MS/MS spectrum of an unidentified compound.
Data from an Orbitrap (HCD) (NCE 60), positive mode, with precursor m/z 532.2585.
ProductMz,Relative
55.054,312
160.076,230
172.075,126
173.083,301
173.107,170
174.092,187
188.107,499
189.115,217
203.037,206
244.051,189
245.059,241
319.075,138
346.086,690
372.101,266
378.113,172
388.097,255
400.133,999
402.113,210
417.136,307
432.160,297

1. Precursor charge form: [M+H]+
2. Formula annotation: C29H34ClN7O
3. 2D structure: COc1cc(N2CCC(N3CCN(C)CC3)CC2)ccc1Nc1ncc(Cl)c(-c2c[nH]c3ccccc23)n1
4. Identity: HG-14-10-04
